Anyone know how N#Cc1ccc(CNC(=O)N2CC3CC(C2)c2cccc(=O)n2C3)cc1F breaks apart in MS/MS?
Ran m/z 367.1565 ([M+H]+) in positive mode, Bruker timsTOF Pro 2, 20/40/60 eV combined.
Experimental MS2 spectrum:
M/Z	Height
367.157	100
217.098	41
160.076	25
146.061	12
174.092	11
189.103	11
148.076	10
191.118	6
